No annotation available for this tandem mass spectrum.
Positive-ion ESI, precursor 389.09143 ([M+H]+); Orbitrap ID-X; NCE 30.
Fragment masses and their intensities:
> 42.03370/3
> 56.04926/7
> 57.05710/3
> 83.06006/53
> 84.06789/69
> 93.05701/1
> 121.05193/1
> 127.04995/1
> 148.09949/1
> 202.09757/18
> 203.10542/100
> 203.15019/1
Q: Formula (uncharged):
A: C17H16N4O5S
Q: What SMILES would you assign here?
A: c1ccccc1-n1c(=O)c(NS(=O)(=O)c2ccccc2[N+](=O)[O-])c(C)n1C
